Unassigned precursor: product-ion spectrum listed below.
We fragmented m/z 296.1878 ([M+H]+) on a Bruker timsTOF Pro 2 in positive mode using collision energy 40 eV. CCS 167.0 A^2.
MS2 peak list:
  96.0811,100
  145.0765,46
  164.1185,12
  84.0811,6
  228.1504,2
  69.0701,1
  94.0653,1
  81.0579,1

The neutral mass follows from [M+H]+ as 296.1878 - 1.0073 = 295.1805 Da.
Note: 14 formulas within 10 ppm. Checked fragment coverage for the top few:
C14H22FN5O -1.1 ppm, 99%
C17H21N5 +2.8 ppm, 100%
C16H26ClN3 -3.4 ppm, 71%
C16H25NO4 +7.3 ppm, 71%
C14H25N5S -8.6 ppm, 99%
Result: C17H21N5 (+2.8 ppm, RDBE 10). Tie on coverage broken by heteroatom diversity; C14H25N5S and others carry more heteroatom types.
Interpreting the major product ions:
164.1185 C9H14N3+, loss of C8H8N2
145.0765 C9H9N2+, loss of C8H13N3
96.0811 C6H10N+, loss of C11H12N4
84.0811 C5H10N+, loss of C12H12N4
Annotation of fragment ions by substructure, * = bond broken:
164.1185 *CN1CCCC1Cn1cccn1
145.0765 *Cc1nc2ccccc2n1C
96.0811 *CC1CCCN1C*
This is 1-methyl-2-({2-[(1H-pyrazol-1-yl)methyl]pyrrolidin-1-yl}methyl)-1H-1,3-benzodiazole (C17H21N5): Cn1c(CN2CCCC2Cn2cccn2)nc2ccccc21
Isomeric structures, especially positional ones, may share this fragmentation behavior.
